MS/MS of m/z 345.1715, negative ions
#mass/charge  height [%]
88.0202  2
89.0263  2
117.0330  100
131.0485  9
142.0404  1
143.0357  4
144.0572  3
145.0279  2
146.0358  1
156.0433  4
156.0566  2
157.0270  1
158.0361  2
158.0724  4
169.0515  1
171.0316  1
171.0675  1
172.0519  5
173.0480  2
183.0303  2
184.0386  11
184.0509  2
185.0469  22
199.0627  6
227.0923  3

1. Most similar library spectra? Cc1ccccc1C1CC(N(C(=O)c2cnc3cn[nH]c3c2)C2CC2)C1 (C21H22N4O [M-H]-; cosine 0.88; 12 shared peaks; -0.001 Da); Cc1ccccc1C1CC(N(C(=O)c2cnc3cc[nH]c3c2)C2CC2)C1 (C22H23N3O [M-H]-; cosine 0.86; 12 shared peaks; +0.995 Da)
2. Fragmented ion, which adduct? [M-H]-
3. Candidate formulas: C21H22N4O (-1.7 ppm), C14H28F2O7 (-4.4 ppm), C9H25F2N8O2P (-5.3 ppm); 45 CHNOPSFCl formulas within 10 ppm
4. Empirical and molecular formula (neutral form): C21H22N4O
5. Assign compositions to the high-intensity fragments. 185.0469 C9H5N4O-, 184.0386 C9H4N4O-, 117.0330 C8H5O-
6. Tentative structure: Cc1ccccc1C1CC(N(C(=O)c2cnc3[nH]ncc3c2)C2CC2)C1
7. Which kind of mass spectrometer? Bruker timsTOF Pro 2
8. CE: 60 eV
9. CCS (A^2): 197.0
